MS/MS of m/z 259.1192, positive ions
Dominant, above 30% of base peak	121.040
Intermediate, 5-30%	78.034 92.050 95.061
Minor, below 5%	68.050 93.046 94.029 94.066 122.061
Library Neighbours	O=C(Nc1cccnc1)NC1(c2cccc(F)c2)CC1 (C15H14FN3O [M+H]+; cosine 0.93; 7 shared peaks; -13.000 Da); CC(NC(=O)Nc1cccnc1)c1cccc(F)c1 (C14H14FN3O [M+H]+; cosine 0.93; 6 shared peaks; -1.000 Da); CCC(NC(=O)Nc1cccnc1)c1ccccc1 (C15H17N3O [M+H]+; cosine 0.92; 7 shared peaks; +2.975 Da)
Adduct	[M+H]+
Formula	C13H14N4O2
Smiles	COc1ncccc1CNC(=O)Nc1cccnc1
Instrument	Bruker timsTOF Pro 2
Collision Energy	40 eV
Ccs	162.9
